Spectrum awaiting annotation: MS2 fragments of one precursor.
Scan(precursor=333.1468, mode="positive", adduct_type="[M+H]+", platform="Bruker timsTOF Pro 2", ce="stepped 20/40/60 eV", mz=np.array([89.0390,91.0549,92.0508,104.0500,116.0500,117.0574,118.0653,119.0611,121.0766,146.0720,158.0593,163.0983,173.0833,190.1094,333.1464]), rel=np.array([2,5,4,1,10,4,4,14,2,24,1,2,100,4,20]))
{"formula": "C18H16N6O", "groups": "amide; nitrile; benzene ring; pyridine", "smiles": "Cc1ccc(CNC(=O)Cc2ccc(C#N)cc2)c(-n2cncn2)n1"}
